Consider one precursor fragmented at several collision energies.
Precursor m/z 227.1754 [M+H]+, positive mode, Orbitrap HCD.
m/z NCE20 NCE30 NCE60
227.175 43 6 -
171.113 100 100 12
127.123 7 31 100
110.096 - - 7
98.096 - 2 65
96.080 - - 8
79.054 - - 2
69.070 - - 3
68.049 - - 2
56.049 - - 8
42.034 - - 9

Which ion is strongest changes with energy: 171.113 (C8H15N2O2+) at the low end, 127.123 (C7H15N2+) at the high end.
{"fragments": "171.113 C8H15N2O2+; 127.123 C7H15N2+; 98.096 C6H12N+", "formula": "C12H22N2O2", "smiles": "CC(C)(C)OC(=O)N1CC2(CCNCC2)C1"}
